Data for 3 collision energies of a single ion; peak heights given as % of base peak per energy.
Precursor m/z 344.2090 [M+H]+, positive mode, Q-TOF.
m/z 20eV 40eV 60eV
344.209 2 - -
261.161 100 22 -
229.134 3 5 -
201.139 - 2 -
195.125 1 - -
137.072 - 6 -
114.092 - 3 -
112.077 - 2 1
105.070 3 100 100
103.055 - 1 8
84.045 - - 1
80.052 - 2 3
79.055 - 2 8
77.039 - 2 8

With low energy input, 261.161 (C15H21N2O2+) is the prominent product ion; with high energy input, 105.070 (C8H9+) is.
{"fragments": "261.161 C15H21N2O2+, 105.070 C8H9+", "formula": "C18H25N5O2", "smiles": "COC1CC(c2nncn2C)N(CC(=O)NCc2ccccc2C)C1"}
